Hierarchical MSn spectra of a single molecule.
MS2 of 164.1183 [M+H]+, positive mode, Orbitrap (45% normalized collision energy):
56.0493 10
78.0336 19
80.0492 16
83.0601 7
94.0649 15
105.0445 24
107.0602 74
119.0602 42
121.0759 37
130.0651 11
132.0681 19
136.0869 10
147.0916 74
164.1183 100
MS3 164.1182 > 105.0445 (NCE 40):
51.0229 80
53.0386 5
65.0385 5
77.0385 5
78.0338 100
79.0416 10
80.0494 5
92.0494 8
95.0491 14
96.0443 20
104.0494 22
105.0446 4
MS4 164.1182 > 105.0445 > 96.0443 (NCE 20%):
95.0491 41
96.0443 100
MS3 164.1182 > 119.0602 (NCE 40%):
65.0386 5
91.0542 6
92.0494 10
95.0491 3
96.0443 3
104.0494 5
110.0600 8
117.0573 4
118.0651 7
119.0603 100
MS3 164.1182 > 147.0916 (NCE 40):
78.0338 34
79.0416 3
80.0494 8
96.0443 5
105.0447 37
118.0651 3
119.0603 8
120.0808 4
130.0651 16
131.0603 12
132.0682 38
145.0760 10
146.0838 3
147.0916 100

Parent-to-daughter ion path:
C9H14N3+ -(C3H9N)-> C6H5N2+
C9H14N3+ -(C2H7N)-> C7H7N2+
C9H14N3+ -(H3N)-> C9H11N2+
formula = C9H13N3
smiles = c1cncc(N2CCC(N)C2)c1
